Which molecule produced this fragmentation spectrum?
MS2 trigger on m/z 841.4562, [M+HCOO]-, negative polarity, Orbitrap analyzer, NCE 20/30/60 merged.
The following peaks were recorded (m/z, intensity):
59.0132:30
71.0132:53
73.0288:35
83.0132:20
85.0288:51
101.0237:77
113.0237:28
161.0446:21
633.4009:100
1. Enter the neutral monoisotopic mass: 796.4609
2. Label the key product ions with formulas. 101.0237 C4H5O3-, 85.0288 C4H5O2-, 71.0132 C3H3O2-
3. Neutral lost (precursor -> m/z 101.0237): C39H64O13
4. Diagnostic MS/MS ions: 113.0237 = hexuronic-acid or hexose ring fragment; 59.0132 = acetate or sugar cross-ring ion
5. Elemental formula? C42H68O14
6. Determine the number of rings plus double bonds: 9
7. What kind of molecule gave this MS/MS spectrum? Prenol lipids
8. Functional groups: ester, alcohol, glycoside
9. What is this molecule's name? Eclalbasaponin I
10. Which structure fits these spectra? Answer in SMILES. CC1(C)CCC2(C(=O)OC3OC(CO)C(O)C(O)C3O)C(O)CC3(C)C(=CCC4C5(C)CCC(OC6OC(CO)C(O)C(O)C6O)C(C)(C)C5CCC43C)C2C1
11. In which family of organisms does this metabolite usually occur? Asteraceae
